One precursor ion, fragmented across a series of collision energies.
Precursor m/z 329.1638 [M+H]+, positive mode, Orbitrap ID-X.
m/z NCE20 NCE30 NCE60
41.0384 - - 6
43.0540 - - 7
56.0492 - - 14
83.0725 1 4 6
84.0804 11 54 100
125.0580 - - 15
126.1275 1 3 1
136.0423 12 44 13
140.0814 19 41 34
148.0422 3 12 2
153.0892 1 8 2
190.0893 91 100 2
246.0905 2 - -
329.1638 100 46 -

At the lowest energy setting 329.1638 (C14H25N4O3S+) is the base peak; at the highest, 84.0804 (C5H10N+) is.
FRAGMENTS: 190.0893 C8H16NO2S+, 148.0422 C5H10NO2S+, 140.0814 C6H10N3O+, 136.0423 C4H10NO2S+, 125.0580 C5H7N3O+, 84.0804 C5H10N+, 56.0492 C3H6N+
FORMULA: C14H24N4O3S
SMILES: CCCS(=O)(=O)N1CCCC(Oc2nccnc2N(C)C)C1
